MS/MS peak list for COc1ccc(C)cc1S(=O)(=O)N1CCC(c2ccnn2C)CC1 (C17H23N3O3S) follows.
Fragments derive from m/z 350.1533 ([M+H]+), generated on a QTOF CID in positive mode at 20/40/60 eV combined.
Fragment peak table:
Dominant (30-100%): m/z 91.055 [C7H7+] 350.154 [C17H24N3O3S+]
Intermediate (5-30%): m/z 77.039 [C6H5+] 93.070 [C7H9+] 109.076 [C6H9N2+] 123.092 [C7H11N2+] 137.060 185.027 [C8H9O3S+]
CCS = 187.7
